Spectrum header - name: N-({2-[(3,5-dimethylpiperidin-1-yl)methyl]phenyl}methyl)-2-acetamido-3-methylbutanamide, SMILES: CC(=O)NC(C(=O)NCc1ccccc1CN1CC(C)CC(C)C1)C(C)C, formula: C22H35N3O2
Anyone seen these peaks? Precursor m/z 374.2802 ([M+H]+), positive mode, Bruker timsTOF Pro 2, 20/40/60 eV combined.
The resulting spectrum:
{"Mz": [72.0809, 77.0387, 91.0544, 93.0700, 105.0703, 114.0917, 120.0812, 121.0652, 216.1754, 261.1600, 374.2809],
 "intensity": [22, 4, 7, 15, 12, 16, 49, 5, 13, 2, 100]}
